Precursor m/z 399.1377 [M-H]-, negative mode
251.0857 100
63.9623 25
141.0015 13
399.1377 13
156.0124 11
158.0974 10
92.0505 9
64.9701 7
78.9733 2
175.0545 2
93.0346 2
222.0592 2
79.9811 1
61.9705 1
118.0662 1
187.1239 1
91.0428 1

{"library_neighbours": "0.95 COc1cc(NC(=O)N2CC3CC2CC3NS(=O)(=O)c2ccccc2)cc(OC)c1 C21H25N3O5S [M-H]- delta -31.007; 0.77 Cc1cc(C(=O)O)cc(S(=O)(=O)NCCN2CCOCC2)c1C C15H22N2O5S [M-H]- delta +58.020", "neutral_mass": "400.1457", "candidate_formulas": "C16H31Cl2N2O3P (+0.1 ppm), C9H24F4N8OS2 (-0.2 ppm), C21H24N2O4S (-1.8 ppm); 76 CHNOPSFCl formulas within 5 ppm", "formula": "C21H24N2O4S", "precursor_ion": "C21H23N2O4S-", "rdbe": "11", "groups": "amide, methoxy, sulfonamide, benzene ring, piperidine, pyrrolidine", "smiles": "N1(C(=O)Cc2cccc(OC)c2)CC2CC1CC2NS(=O)(=O)c1ccccc1", "instrument": "Orbitrap ID-X, MSn scans merged into one pseudo-MS2", "collision_energy": "stepped or merged NCE 20/40/45/60"}
